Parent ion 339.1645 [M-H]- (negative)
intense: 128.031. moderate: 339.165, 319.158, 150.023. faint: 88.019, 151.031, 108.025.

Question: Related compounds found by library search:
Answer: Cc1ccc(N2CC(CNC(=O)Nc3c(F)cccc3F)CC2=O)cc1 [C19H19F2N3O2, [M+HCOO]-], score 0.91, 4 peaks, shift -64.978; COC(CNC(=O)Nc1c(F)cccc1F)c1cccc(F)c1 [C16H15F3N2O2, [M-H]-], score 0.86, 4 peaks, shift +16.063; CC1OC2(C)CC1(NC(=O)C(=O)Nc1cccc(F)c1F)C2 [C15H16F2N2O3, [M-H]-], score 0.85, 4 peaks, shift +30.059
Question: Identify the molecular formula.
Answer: C16H22F2N4O2
Question: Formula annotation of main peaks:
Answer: 319.158 C16H20FN4O2-; 128.031 C6H4F2N-
Question: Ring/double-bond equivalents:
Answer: 7
Question: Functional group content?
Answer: urea, benzene ring, piperidine, aryl fluoride
Question: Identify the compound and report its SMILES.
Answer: CN(C)C(=O)N1CCC(CNC(=O)Nc2c(F)cccc2F)CC1
Question: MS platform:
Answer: Orbitrap ID-X
Question: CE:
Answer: stepped or merged NCE 20/30/60
